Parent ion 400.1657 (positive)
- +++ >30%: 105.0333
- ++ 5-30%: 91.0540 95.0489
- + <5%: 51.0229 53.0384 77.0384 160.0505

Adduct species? [M+H]+. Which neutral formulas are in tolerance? C24H21N3O3 (+0.3 ppm), C13H23F6N3O4 (-2.1 ppm), C15H30ClN3O5S (-2.6 ppm); 58 CHNOPSFCl formulas within 5 ppm. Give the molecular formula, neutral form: C24H21N3O3. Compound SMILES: O=C(O)c1ccc2c(c1)nc(NC(=O)c1ccccc1)n2CCCc1ccccc1. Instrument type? Orbitrap ID-X. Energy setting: 60% (normalized).
